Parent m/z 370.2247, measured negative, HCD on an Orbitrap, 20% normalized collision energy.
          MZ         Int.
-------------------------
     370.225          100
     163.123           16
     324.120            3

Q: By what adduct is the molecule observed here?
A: [M-H]-
Q: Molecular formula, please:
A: C20H29N5O2
Q: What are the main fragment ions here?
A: 163.123 C10H15N2-
Q: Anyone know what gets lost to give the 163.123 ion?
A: C10H13N3O2
Q: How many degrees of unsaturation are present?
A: 9
Q: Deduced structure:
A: O=C(Nc1ccnc(OCCN(C)C)c1)c1cnn(C(C)CC)c1C1CC1
